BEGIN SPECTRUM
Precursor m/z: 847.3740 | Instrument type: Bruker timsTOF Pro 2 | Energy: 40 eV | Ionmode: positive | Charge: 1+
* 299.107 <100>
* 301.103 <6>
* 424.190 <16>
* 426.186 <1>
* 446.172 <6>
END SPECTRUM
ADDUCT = [2M+H]+
FORMULA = C20H29N3O5S
PRECURSOR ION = C40H59N6O10S2+
